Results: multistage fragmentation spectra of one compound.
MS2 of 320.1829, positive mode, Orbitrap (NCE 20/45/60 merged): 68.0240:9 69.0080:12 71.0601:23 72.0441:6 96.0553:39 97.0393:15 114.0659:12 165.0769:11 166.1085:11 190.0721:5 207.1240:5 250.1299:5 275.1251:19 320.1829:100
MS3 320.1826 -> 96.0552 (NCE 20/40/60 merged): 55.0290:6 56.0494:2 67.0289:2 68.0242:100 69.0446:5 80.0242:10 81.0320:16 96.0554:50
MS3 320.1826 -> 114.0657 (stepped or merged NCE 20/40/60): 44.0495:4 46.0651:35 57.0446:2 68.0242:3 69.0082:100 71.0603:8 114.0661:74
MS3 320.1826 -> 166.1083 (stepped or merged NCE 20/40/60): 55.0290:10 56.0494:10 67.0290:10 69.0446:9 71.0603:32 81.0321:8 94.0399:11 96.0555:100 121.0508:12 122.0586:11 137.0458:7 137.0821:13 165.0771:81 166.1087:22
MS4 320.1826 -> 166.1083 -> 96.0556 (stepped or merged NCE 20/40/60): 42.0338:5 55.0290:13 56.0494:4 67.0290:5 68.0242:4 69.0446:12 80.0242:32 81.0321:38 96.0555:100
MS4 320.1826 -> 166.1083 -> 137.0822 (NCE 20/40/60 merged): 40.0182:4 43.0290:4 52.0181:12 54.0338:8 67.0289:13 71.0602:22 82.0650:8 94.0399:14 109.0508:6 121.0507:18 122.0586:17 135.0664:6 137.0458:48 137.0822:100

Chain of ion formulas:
C14H22N7O2+ -(C7H10N2O2)-> C7H12N5+ -(CH3N)-> C6H9N4+
- Adduct: [M+H]+
- What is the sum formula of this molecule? C14H21N7O2
- Predicted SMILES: CCCOc1ccc(Oc2nc(NCC)nc(N(C)C)n2)nn1
